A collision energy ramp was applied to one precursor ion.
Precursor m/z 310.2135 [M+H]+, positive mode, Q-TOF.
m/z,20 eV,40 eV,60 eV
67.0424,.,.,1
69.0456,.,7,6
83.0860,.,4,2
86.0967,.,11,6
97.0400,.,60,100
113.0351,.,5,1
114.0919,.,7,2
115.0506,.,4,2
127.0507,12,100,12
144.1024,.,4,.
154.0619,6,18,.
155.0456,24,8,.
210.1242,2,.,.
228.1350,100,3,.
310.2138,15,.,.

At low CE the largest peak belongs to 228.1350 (C10H18N3O3+); by high CE, 97.0400 (C4H5N2O+) is largest.
Q: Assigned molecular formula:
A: C16H27N3O3
Q: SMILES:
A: Cc1noc(COCC(=O)N(CC(C)C)C2CCCCC2)n1
Q: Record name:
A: N-cyclohexyl-2-[(3-methyl-1,2,4-oxadiazol-5-yl)methoxy]-N-(2-methylpropyl)acetamide
